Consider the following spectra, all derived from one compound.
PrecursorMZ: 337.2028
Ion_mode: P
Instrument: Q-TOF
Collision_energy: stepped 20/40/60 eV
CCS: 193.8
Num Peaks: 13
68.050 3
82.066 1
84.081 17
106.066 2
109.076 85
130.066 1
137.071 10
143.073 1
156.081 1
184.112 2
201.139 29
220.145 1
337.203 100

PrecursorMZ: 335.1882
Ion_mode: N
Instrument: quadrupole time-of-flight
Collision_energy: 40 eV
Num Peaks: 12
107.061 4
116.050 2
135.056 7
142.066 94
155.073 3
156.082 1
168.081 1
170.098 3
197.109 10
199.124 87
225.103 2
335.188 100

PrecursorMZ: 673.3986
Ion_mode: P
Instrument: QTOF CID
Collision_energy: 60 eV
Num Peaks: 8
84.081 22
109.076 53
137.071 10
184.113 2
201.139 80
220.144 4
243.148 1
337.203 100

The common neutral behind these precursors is 336.1955 from 337.2028 as [M+H]+; 336.1955 from 335.1882 as [M-H]-; 336.1957 from 673.3986 as [2M+H]+.
State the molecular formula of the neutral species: C20H24N4O. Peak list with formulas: from the [M+H]+ precursor, 201.139 C13H17N2+; 137.071 C7H9N2O+; 109.076 C6H9N2+; 84.081 C5H10N+; 68.050 C4H6N+. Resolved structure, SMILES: Cc1n[nH]c(C)c1CC(=O)N1CCC(c2c[nH]c3ccccc23)CC1.
